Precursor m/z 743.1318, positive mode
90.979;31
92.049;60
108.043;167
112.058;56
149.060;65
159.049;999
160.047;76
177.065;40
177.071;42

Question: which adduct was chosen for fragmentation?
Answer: [2M+H]+
Question: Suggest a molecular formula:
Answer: C16H15F2NO5S
Question: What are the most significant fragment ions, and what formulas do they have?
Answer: 149.060 C9H9O2+; 108.043 C6H6NO+; 92.049 C6H6N+
Question: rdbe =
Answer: 9
Question: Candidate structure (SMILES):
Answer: O=C(O)CCc1ccc(S(=O)(=O)Nc2ccc(OC(F)F)cc2)cc1
Question: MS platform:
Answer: Bruker timsTOF Pro 2
Question: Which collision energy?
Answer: 60 eV
Question: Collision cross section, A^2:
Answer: 247.8
